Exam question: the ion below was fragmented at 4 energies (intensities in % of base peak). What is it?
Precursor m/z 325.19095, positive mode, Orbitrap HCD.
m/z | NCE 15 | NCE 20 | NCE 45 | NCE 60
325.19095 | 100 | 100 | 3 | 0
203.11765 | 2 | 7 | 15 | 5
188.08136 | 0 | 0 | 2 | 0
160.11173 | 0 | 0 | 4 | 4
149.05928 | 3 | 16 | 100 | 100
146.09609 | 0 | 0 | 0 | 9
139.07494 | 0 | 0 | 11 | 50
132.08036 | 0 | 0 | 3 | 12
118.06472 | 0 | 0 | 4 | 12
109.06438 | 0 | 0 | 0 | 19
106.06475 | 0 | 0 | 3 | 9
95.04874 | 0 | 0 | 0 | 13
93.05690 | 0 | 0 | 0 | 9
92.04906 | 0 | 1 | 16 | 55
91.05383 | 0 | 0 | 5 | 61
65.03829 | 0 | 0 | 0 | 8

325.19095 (C20H25N2O2+) is most intense at low collision energy but is overtaken by 149.05928 (C9H9O2+) at high collision energy.
Q: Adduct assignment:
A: [M+H]+
Q: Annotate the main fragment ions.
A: 203.11765 C12H15N2O+, 149.05928 C9H9O2+, 132.08036 C9H10N+, 118.06472 C8H8N+, 109.06438 C7H9O+, 95.04874 C6H7O+, 92.04906 C6H6N+, 91.05383 C7H7+
Q: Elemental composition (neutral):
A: C20H24N2O2
Q: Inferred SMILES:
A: C(=O)(c1ccc(C)c(OC)c1)N1CCC(Cc2cccnc2)CC1
